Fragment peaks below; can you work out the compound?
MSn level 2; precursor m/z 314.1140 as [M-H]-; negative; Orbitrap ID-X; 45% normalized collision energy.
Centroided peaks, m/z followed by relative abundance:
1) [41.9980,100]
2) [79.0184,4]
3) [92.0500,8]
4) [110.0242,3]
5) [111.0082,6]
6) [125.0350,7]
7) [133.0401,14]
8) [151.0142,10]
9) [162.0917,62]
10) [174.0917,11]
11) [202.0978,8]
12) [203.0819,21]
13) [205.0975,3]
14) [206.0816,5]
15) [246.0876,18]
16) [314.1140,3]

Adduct [M-H]- -> M = 314.1140 + 1.0073 = 315.1213 Da
Against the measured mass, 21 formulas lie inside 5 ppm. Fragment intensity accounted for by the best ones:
C11H18ClN7O2 +0.7 ppm, 94%
C10H18N7O3P +1.3 ppm, 100%
C14H19F2N3OS -1.3 ppm, 88%
C16H17N3O4 -2.0 ppm, 100%
C9H14FN9O3 +2.9 ppm, 100%
Tie-break: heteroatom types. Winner C16H17N3O4 (-2.0 ppm, RDBE 10); runner-up C10H18N7O3P needs more element kinds.
The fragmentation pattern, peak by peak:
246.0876 C12H12N3O3-, loss of C4H4O
203.0819 C11H11N2O2-, loss of C5H5NO2
162.0917 C10H12NO-, loss of C6H4N2O3
133.0401 C7H5N2O-, loss of C9H11NO3
41.9980 CNO-, loss of C15H16N2O3; cyanate
Answer: N-(4-{[2-(2-furoyl)hydrazino]carbonyl}phenyl)butanamide; C16H17N3O4; CCCC(=O)Nc1ccc(C(=O)NNC(=O)c2ccco2)cc1
